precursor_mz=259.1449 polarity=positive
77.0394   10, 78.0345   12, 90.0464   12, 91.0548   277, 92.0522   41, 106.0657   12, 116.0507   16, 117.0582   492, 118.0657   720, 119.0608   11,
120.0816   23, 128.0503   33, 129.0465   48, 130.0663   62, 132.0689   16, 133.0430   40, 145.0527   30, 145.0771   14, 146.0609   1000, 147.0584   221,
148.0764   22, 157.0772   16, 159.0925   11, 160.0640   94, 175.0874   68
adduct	[M+H]+
candidate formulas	C8H18N8S (+0.4 ppm), C10H21F3N2S (-0.5 ppm), C12H19FN2O3 (-1.3 ppm), C15H18N2O2 (+3.1 ppm); 14 CHNOPSFCl formulas within 10 ppm
formula	C15H18N2O2
fragments	146.0609 C9H8NO+; 118.0657 C8H8N+; 117.0582 C8H7N+
smiles	C1CC1C1(O)CN(C(=O)c2cccnc2C2CC2)C1
instrument	Bruker timsTOF Pro 2
collision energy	40 eV
ccs	163.4
